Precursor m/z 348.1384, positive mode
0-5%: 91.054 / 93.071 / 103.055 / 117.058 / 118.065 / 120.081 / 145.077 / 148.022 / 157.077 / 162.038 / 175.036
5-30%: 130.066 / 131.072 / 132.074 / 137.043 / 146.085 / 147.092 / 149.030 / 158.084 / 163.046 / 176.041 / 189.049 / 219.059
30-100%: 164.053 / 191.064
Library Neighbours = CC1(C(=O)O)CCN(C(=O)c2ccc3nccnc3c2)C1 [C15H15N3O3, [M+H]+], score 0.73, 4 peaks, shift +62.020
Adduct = [M+H]+
Neutral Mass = 347.1304
Candidate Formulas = C15H15F2N7O (+1.5 ppm), C17H21N3O3S (+2.2 ppm), C12H27FNO5PS (-5.9 ppm), C12H19F2N7OS (-8.2 ppm); 72 CHNOPSFCl formulas within 10 ppm
Formula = C17H21N3O3S
Groups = carboxylic acid; amide; nitrile; thioether; pyridine; piperidine
Smiles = Cc1nc(SCC(=O)N2CCC(C(=O)O)CC2)c(C#N)c(C)c1C
Instrument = Bruker timsTOF Pro 2
Collision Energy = 60 eV
Ccs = 186.3
